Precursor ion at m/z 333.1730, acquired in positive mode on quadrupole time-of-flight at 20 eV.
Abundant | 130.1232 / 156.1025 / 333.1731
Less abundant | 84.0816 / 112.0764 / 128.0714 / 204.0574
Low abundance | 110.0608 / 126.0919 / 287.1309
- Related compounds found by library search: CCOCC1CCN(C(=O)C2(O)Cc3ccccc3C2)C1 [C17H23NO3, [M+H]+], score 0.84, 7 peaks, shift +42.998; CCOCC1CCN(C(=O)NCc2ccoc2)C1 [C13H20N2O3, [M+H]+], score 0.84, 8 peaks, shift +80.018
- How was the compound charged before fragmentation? [M+H]+
- Deduce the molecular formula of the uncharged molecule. C17H21FN4O2
- Main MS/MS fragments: 156.1025 C8H14NO2+, 130.1232 C7H16NO+, 112.0764 C6H10NO+
- SMILES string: c1cccc(F)c1-n1cc(NC(=O)N2CCC(COCC)C2)cn1
